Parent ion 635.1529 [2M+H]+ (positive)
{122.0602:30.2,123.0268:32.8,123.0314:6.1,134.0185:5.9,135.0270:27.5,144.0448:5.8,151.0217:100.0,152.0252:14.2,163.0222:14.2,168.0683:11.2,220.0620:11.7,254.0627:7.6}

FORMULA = C16H15NO4S
FRAGMENTS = 220.0620 C11H10NO4+; 151.0217 C8H7OS+; 135.0270 C8H7S+; 123.0268 C7H7S+; 122.0602 C7H8NO+
SMILES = C(=O)(Nc1cccc(OCC(=O)O)c1)C1CC1c1ccsc1
INSTRUMENT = Bruker timsTOF Pro 2
COLLISION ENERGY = 60 eV
CCS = 236.4
